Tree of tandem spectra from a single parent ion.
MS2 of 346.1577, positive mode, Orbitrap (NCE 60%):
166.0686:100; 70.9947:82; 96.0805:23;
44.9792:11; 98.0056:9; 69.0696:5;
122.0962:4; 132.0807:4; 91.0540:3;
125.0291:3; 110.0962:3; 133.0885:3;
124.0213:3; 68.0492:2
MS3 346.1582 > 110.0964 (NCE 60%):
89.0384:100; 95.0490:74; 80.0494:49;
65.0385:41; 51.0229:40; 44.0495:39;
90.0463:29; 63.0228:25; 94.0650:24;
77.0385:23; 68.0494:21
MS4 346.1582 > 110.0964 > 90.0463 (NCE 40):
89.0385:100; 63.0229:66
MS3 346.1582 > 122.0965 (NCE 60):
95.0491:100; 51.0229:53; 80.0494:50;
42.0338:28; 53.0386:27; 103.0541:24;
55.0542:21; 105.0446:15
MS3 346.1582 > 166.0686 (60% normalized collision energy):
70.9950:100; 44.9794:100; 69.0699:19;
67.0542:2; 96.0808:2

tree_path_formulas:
C18H24N3O2S+ -(C11H12N2O2S)-> C7H12N+ -(H6N)-> C7H6+
C18H24N3O2S+ -(C10H12N2O2S)-> C8H12N+
C18H24N3O2S+ -(C9H12N2O2)-> C9H12NS+
{"adduct": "[M+H]+", "formula": "C18H23N3O2S", "smiles": "O=C1NC(C2CC2)(C2CC2)C(=O)N1Cc1csc(C2CCCC2)n1"}
